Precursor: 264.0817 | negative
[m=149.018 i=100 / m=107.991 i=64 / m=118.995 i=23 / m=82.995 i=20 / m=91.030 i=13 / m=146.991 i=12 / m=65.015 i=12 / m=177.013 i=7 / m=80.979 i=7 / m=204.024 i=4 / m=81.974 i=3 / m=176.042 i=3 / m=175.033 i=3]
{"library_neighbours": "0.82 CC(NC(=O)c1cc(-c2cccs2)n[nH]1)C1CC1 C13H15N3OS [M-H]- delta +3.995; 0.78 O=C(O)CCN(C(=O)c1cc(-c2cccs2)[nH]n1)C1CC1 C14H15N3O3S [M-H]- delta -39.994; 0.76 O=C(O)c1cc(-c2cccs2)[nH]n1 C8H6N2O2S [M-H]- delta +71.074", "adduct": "[M-H]-", "neutral_mass": "265.0885", "candidate_formulas": "C12H15N3O2S (+1.8 ppm), C7H15F4N3OS (+6.7 ppm), C8H15N3O7 (-7.6 ppm); 22 CHNOPSFCl formulas within 10 ppm", "formula": "C12H15N3O2S", "precursor_ion": "C12H14N3O2S-", "smiles": "CCN(CCO)C(=O)c1cc(-c2cccs2)n[nH]1", "instrument": "Bruker timsTOF Pro 2", "collision_energy": "60 eV"}
